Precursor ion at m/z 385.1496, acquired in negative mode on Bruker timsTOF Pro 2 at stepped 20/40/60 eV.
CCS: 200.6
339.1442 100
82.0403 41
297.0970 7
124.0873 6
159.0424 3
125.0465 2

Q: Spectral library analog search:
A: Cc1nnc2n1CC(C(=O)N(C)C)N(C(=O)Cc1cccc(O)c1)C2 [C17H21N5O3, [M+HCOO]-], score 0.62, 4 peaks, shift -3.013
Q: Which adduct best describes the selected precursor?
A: [M+HCOO]-
Q: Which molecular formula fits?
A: C16H19F3N4O
Q: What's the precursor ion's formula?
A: C17H20F3N4O3-
Q: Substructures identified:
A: amide, benzene ring, trifluoromethyl
Q: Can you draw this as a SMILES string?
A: CC(C)n1cnnc1CC(=O)NCCc1ccc(C(F)(F)F)cc1
